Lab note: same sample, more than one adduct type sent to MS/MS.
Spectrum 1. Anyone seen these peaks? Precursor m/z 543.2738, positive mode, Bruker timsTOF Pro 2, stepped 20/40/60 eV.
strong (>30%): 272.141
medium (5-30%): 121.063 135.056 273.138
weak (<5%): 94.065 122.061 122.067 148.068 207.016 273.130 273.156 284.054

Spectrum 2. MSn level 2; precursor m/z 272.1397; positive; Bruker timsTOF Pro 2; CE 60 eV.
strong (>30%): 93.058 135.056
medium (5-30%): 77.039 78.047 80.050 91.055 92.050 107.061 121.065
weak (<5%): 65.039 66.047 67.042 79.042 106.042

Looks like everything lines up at 271.1333 from 543.2738 as [2M+H]+, 271.1324 from 272.1397 as [M+H]+ neutral.
- Assigned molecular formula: C15H17N3O2
- Annotated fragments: from the [2M+H]+ precursor, 272.141 C15H18N3O2+; 135.056 C7H7N2O+; 121.063 C8H9O+
- SMILES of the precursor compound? COc1ccc(CNC(=O)NCc2cccnc2)cc1
- Give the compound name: 3-[(4-methoxyphenyl)methyl]-1-[(pyridin-3-yl)methyl]urea
